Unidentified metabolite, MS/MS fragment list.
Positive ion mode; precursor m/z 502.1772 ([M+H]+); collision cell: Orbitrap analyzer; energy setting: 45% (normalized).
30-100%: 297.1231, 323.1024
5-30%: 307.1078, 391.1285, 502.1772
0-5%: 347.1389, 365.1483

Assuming [M+H]+, subtracting the adduct gives 502.1772 - 1.0073 = 501.1699 Da for the neutral.
Formula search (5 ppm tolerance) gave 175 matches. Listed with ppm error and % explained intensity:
C28H24FN3O5 -0.2 ppm, 100%
C26H26F3N3O2S +0.3 ppm, 100%
C19H35NO10S2 -0.6 ppm, 100%
C24H23N9O2S +0.8 ppm, 100%
C21H29F5NO5P -0.9 ppm, 100%
Fragment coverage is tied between C28H24FN3O5 and C19H35NO10S2; the assignment is C28H24FN3O5 (-0.2 ppm, RDBE 18).
Consistent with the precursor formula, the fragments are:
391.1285 C22H19N2O5+, loss of C6H6FN
347.1389 C21H19N2O3+, loss of C7H6FNO2
323.1024 C18H15N2O4+, loss of C10H10FNO
307.1078 C18H15N2O3+, loss of C10H10FNO2
297.1231 C17H17N2O3+, loss of C11H8FNO2
Substructure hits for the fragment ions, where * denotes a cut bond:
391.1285 *C(=O)C1(C(=O)Nc2ccc(Oc3ccnc4cc(OC)c(OC)cc34)cc2)CC1
323.1024 *C(=O)Nc1ccc(Oc2ccnc3cc(OC)c(OC)cc23)cc1
297.1231 *Nc1ccc(Oc2ccnc3cc(OC)c(OC)cc23)cc1
Record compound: Cabozantinib [C28H24FN3O5] COc1cc2nccc(Oc3ccc(NC(=O)C4(C(=O)Nc5ccc(F)cc5)CC4)cc3)c2cc1OC
Chemotaxonomic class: Organic oxygen compounds > Organooxygen compounds > Ethers
